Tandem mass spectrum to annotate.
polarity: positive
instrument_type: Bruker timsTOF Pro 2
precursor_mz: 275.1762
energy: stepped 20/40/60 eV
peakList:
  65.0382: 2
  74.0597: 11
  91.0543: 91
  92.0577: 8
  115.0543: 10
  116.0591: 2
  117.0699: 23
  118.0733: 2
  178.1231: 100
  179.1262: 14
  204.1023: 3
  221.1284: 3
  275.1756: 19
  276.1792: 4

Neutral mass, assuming [M+H]+: 275.1762 - 1.0073 = 274.1689 Da.
Candidate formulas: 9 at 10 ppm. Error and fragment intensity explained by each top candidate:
C9H22N8S +0.4 ppm, 36%
C16H22N2O2 +2.9 ppm, 93%
C11H23ClN6 +6.0 ppm, 38%
C9H19FN8O +8.5 ppm, 75%
Note: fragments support C16H22N2O2 best. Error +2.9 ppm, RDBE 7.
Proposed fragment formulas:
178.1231 C11H16NO+, loss of C5H7NO
117.0699 C9H9+, loss of C7H14N2O2
115.0543 C9H7+, loss of C7H16N2O2
91.0543 C7H7+, loss of C9H16N2O2; benzyl/tropylium
74.0597 C3H8NO+, loss of C13H15NO
Product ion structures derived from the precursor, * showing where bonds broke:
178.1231 *N1CCOC(Cc2ccccc2)C1
117.0699 *CC(*)Cc1ccccc1
115.0543 *CC(*)Cc1ccccc1
91.0543 *Cc1ccccc1
So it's C=CC(C)NC(=O)N1CCOC(Cc2ccccc2)C1, which fits C16H22N2O2.
